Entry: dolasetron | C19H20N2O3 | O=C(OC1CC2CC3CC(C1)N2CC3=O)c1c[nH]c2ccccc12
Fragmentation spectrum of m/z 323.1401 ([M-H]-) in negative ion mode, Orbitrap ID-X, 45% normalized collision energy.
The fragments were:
116.050 100
160.040 80
323.139 44
136.076 9
180.102 7
144.045 6
159.032 6
142.029 5
162.092 2
